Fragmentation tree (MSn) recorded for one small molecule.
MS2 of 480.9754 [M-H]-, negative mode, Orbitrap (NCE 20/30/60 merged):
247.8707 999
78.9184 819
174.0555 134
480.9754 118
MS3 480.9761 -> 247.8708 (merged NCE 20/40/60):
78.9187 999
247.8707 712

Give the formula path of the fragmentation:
C19H19Br2N2O3- -(C13H15NO3)-> C6H4Br2N-
Empirical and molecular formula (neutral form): C19H20Br2N2O3. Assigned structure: CC1(C)OCC(NC(=O)Nc2ccc(Br)cc2Br)C(c2ccccc2)O1.
